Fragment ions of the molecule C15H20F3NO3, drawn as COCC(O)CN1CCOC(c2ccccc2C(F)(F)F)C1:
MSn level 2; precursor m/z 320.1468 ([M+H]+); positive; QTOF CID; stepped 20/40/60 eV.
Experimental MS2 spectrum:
- abundant [> 30 %]: 320.147 [C15H21F3NO3+]
- less abundant [5–30 %]: 148.056, 244.094 [C12H13F3NO+], 133.046, 153.052, 200.069 [C10H9F3N+], 246.110 [C12H15F3NO+], 214.084 [C11H11F3N+]
Ion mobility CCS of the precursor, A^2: 165.4
